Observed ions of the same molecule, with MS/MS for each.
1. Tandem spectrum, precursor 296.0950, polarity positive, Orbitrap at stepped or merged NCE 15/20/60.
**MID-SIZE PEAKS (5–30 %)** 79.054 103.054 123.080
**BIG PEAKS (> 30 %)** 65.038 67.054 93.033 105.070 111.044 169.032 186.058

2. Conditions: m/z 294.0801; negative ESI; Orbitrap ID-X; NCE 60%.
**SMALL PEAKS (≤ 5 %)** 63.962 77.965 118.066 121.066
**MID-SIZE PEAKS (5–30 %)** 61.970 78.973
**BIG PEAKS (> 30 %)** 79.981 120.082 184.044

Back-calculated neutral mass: 295.0877 from 296.0950 as [M+H]+; 295.0874 from 294.0801 as [M-H]-.
1. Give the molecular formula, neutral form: C14H17NO4S
2. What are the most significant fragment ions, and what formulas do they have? from the [M+H]+ precursor, 186.058 C8H12NO2S+, 169.032 C8H9O2S+, 111.044 C6H7O2+, 105.070 C8H9+, 93.033 C6H5O+
3. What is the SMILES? Cc1ccc(S(=O)(=O)NC2C=CC(C(=O)O)C2)cc1C
